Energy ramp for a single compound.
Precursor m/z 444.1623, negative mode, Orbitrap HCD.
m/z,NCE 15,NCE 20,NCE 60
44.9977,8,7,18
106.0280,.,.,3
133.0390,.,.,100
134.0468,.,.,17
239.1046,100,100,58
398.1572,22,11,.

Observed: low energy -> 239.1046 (C12H11N6-) base peak; high energy -> 133.0390 (C5H3N5-) base peak.
Fragmented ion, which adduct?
[M+HCOO]-
Identify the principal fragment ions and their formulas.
398.1572 C18H20N7O4-, 239.1046 C12H11N6-, 134.0468 C5H4N5-, 133.0390 C5H3N5-
What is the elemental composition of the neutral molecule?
C18H21N7O4
Class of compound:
Purine nucleosides
What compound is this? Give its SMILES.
CNC(=O)C1OC(n2cnc3c(NCc4ccc(N)cc4)ncnc32)C(O)C1O
Name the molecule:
Ab-meca
